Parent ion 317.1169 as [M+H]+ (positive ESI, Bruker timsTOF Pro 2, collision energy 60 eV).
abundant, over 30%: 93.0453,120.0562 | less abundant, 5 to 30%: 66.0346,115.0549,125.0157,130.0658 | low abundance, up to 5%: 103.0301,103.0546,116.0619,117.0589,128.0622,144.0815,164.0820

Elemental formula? C16H17ClN4O
Best-matching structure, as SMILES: c1ccc(N)nc1C(=O)N1CCNCC1c1ccccc1Cl
